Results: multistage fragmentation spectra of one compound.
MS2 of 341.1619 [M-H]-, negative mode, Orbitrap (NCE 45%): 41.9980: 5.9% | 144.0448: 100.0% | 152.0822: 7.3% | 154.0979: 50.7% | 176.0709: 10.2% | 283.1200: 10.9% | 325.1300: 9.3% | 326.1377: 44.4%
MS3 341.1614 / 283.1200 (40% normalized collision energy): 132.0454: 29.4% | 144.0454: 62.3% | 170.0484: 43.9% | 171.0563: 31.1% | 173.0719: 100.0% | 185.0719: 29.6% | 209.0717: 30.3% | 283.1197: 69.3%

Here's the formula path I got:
C18H21N4O3-, minus C3H6O gives C15H15N4O2-
Anyone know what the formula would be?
C18H22N4O3
Proposed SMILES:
COc1ccc2[nH]cc(CC(=O)N3CCC4C(C3)NC(=O)N4C)c2c1
